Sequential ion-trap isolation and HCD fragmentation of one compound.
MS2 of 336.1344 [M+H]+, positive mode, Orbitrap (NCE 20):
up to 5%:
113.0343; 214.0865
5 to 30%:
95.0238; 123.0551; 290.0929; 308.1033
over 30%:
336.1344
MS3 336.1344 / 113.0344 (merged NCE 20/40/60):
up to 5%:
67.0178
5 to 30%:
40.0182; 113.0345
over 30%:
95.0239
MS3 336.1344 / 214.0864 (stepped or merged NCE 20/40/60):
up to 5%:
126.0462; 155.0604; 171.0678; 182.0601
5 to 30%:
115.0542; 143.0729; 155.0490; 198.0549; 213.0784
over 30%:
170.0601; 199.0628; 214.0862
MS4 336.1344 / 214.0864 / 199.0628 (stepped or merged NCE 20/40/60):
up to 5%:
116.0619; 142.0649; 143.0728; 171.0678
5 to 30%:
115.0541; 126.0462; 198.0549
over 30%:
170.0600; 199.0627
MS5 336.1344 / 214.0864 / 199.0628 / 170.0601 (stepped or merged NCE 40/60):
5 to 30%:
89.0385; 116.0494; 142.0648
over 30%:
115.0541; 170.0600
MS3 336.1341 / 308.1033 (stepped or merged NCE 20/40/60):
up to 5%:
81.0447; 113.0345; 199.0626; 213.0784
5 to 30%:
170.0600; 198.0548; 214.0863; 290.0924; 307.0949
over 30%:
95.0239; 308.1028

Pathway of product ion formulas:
C19H18N3O3+, minus C6H6N2O gives C13H12NO2+, minus CH3 gives C12H9NO2+, minus CHO gives C11H8NO+
C19H18N3O3+, minus C2H4 gives C17H14N3O3+
Chemical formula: C19H17N3O3. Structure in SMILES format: CCn1nccc1C(=O)Nc1cc2oc3ccccc3c2cc1OC.
